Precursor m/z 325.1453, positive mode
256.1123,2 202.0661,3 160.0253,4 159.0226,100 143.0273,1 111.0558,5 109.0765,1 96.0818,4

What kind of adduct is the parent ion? [M+H]+. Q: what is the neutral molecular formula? C13H20N6O2S. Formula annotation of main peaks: 202.0661 C7H12N3O2S+, 96.0818 C6H10N+. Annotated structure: Cc1nn(C)cc1S(=O)(=O)N1CCCC(n2ccnn2)CC1. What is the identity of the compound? 1-[(1,3-dimethyl-1H-pyrazol-4-yl)sulfonyl]-4-(1H-1,2,3-triazol-1-yl)azepane. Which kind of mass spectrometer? Bruker timsTOF Pro 2. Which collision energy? 40 eV. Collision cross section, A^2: 173.9.
